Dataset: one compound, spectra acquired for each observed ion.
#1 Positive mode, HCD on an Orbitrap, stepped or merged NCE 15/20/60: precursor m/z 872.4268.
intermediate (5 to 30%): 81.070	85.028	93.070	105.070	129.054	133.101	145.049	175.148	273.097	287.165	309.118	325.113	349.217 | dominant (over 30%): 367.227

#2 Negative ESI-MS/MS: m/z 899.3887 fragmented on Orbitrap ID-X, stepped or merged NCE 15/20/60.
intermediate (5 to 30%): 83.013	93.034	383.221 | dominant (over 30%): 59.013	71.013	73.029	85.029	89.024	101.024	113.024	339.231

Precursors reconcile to 854.3930 from 872.4268 as [M+NH4]+, 854.3905 from 899.3887 as [M+HCOO]-.
{"formula": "C42H62O18", "fragments": "from the [M+NH4]+ precursor, 367.227 C24H31O3+, 349.217 C24H29O2+, 309.118 C12H21O9+, 273.097 C12H17O7+, 81.070 C6H9+", "class": "Steroids and steroid derivatives / Steroid lactones", "smiles": "C1(OC2OC(CO)C(O)C(O)C2OC2OC(C)C(O)C(O)C2O)C(O)C(CO)OC(OC2C=C3CCC4C(CCC5(C)C(c6ccc(=O)oc6)CCC45O)C3(C)CC2)C1O"}
